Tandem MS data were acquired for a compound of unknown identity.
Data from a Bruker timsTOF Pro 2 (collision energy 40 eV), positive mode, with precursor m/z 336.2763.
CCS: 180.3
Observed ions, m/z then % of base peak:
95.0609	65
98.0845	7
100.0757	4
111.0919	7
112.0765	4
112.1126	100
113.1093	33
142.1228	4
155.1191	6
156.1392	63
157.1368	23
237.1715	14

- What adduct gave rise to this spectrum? [M+H]+
- Provide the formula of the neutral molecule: C18H33N5O
- Which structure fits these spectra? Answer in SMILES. CC1CCN(CC(O)CN2CCN(Cc3nccn3C)CC2)CC1
